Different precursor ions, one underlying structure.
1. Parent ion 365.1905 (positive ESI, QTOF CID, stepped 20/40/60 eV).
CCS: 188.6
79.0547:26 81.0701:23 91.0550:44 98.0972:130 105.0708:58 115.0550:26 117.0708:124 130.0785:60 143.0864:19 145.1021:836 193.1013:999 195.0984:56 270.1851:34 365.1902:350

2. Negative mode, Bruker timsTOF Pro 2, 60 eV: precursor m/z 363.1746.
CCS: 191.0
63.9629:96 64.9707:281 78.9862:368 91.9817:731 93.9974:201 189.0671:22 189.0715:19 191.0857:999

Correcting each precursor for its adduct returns 364.1832 from 365.1905 as [M+H]+, 364.1819 from 363.1746 as [M-H]-.
Q: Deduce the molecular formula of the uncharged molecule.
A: C19H28N2O3S
Q: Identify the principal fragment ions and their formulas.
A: from the [M+H]+ precursor, 145.1021 C11H13+; 130.0785 C10H10+; 117.0708 C9H9+; 105.0708 C8H9+; 98.0972 C6H12N+
Q: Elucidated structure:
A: N1(C(=O)Cc2ccc3c(c2)CCCC3)CCCCC1CNS(C)(=O)=O
